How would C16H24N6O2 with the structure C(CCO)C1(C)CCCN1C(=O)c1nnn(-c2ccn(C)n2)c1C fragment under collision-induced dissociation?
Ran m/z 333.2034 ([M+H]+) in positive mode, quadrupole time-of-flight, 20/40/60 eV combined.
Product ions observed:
strong (>30%): 122.072 134.072 136.088 162.067 164.083 305.198 333.203 [C16H25N6O2+]
medium (5-30%): 107.061 109.077 124.088 152.083 180.077
